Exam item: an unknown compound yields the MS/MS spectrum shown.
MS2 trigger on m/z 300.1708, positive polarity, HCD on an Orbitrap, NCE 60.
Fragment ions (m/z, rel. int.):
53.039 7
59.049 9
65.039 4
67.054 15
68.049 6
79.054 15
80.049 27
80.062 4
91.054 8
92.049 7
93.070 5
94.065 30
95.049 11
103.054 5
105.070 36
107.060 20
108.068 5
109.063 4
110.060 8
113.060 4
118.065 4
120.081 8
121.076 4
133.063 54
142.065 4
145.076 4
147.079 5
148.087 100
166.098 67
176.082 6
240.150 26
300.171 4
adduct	[M+H]+
formula	C17H21N3O2
smiles	COC(=O)C1CCc2nnc(Cc3ccccc3C)n2CC1
